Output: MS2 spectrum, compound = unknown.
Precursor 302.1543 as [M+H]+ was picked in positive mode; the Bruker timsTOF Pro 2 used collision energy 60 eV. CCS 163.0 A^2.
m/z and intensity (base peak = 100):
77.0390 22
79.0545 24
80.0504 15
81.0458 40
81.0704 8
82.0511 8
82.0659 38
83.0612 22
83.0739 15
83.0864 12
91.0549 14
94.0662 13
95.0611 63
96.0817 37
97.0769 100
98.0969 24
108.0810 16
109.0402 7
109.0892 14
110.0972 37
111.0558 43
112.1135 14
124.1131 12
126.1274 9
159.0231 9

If [M+H]+ is correct, the neutral compound is 302.1543 - 1.0073 = 301.1470 Da.
Against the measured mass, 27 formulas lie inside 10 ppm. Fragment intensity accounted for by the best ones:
C11H17F2N7O +2.5 ppm, 99%
C13H23N3O3S +3.4 ppm, 99%
C14H16FN7 +6.3 ppm, 97%
Fragment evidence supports C13H23N3O3S and C11H17F2N7O equally; accepted formula C13H23N3O3S at +3.4 ppm with RDBE 4.
Assigned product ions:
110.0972 C7H12N+, loss of C6H12N2O3S
97.0769 C5H9N2+, loss of C8H15NO3S
95.0611 C5H7N2+, loss of C8H17NO3S
82.0659 C5H8N+, loss of C8H16N2O3S
81.0458 C4H5N2+, loss of C9H19NO3S
Candidate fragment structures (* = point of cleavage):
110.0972 *CC1CCCN(*)CC1
97.0769 *c1c(C)cnn1C
95.0611 *c1c(C)cnn1C
Compound: Cc1cnn(C)c1S(=O)(=O)N1CCCC(CCO)CC1; Formula: C13H23N3O3S
